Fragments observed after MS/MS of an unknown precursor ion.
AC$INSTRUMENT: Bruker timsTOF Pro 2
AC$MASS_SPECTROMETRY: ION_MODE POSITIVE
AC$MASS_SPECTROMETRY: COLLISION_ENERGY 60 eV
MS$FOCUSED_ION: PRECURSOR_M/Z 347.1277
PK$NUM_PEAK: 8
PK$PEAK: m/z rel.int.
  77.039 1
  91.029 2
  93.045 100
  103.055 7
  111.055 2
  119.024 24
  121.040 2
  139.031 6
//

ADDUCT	[M+H]+
FORMULA	C17H19ClN4O2
RDBE	10
SMILES	CC(NC(=O)Nc1ccnc(C(=O)N(C)C)c1)c1ccc(Cl)cc1
